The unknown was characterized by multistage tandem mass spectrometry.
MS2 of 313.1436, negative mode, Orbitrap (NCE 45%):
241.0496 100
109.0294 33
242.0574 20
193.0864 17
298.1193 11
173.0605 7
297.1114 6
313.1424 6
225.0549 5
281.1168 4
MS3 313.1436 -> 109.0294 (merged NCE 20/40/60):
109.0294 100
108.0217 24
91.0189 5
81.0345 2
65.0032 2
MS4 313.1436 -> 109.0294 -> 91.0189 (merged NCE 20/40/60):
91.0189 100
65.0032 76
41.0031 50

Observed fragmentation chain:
C19H21O4- -(C13H16O2)-> C6H5O2- -(H2O)-> C6H3O-
Precursor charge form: [M-H]-. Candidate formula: C19H22O4. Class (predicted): Aryltetralin lignans. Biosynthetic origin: Shikimates and Phenylpropanoids / Lignans. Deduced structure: c1cc(C2c3cc(O)c(OC)cc3CC(C)C2C)cc(O)c1O. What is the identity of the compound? (+)-(7'S,8S,8'S)-3',4,4'-trihydroxy-5-methoxy-2,7'-cyclolignan. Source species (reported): Machilus robusta.
